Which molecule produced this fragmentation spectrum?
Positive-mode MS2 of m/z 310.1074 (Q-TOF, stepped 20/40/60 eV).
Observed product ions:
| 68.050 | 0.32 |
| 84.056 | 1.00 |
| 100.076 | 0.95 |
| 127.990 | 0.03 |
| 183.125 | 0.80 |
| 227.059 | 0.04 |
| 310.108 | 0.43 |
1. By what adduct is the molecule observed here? [M+H]+
2. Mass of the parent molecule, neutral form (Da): 309.0993
3. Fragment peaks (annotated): 183.125 C8H15N4O+, 100.076 C5H10NO+, 84.056 C3H6N3+
4. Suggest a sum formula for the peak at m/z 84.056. C3H6N3+
5. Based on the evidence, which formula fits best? C13H16ClN5O2
6. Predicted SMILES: COC1CC(c2nncn2C)N(C(=O)c2cc(Cl)c[nH]2)C1
